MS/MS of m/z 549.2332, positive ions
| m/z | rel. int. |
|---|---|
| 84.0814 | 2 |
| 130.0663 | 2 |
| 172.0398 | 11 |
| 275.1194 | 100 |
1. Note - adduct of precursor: [2M+H]+
2. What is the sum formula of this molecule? C15H15FN2O2
3. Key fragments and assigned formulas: 275.1194 C15H16FN2O2+, 172.0398 C10H6NO2+
4. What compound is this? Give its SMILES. O=C(c1c[nH]c(=O)c2ccccc12)N1CCCC(F)C1
5. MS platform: Bruker timsTOF Pro 2
6. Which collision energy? 20/40/60 eV combined
7. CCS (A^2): 221.6
